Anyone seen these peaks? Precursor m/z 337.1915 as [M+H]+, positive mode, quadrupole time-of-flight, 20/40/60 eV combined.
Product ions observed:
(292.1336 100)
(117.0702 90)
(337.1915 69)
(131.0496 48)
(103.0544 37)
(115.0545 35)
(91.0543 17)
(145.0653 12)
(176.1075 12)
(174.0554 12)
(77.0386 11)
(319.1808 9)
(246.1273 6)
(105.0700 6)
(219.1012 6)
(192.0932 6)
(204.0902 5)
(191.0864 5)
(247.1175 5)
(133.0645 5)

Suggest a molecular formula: C21H24N2O2
Structure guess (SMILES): CN(C)C(=O)c1cccc(CCNC(=O)C2(c3ccccc3)CC2)c1
